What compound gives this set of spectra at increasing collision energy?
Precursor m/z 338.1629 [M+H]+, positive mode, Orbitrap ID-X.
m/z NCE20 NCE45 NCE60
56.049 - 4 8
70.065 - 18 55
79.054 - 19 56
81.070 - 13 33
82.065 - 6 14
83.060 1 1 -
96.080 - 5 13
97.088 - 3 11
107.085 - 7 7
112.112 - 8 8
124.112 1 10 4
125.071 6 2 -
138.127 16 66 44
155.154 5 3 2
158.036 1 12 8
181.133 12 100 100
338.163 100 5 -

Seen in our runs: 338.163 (C17H25ClN3O2+) tops the low-energy scan, 181.133 (C10H17N2O+) tops the high-energy scan.
Question: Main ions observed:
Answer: 181.133 C10H17N2O+, 158.036 C7H9ClNO+, 138.127 C9H16N+, 124.112 C8H14N+, 97.088 C6H11N+, 96.080 C6H10N+, 82.065 C5H8N+, 81.070 C6H9+
Question: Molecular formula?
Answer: C17H24ClN3O2
Question: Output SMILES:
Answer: COc1ccc(Cl)cc1NC(=O)NC1CC2CCCC(C1)N2C
